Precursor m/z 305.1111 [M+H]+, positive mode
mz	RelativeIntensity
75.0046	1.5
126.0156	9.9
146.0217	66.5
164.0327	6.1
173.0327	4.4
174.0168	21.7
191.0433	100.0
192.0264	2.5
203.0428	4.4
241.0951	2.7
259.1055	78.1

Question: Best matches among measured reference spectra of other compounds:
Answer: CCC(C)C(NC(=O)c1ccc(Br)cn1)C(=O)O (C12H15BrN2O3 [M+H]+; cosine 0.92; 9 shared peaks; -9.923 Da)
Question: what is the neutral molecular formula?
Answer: C13H15F3N2O3
Question: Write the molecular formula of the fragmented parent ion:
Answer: C13H16F3N2O3+
Question: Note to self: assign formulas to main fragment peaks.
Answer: 259.1055 C12H14F3N2O+, 203.0428 C8H6F3N2O+, 191.0433 C7H6F3N2O+, 174.0168 C7H3F3NO+, 173.0327 C7H4F3N2+, 146.0217 C6H3F3N+
Question: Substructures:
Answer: carboxylic acid, amide, pyridine, trifluoromethyl
Question: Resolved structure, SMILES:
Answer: CCC(C)C(NC(=O)c1ccc(C(F)(F)F)cn1)C(=O)O
Question: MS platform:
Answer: Bruker timsTOF Pro 2
Question: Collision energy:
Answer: 20/40/60 eV combined
Question: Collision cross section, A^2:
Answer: 167.2
